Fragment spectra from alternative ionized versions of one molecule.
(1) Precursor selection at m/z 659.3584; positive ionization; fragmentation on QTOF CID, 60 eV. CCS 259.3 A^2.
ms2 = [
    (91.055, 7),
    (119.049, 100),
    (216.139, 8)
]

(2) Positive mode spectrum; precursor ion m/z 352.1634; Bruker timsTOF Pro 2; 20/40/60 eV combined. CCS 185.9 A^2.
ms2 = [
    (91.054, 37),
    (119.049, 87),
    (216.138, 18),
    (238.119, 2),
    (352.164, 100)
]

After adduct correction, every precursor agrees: 329.1756 from 659.3584 as [2M+H]+; 329.1742 from 352.1634 as [M+Na]+.
Formula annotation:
C18H23N3O3
Which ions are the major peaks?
from the [M+Na]+ precursor, 216.138 C14H18NO+; 119.049 C8H7O+; 91.054 C7H7+
Predicted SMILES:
COCc1nc(C2CCCCCN2C(=O)c2cccc(C)c2)no1
